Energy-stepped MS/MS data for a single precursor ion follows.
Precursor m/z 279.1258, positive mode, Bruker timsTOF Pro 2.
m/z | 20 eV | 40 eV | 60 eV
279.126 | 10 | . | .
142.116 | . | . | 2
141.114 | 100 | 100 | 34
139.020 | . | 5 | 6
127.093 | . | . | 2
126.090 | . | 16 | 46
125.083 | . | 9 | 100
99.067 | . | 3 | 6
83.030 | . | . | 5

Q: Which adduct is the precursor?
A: [M+H]+
Q: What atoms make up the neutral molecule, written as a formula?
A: C13H15FN4O2
Q: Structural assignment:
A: CC(C)c1nc(NC(=O)c2c(O)cccc2F)n(C)n1
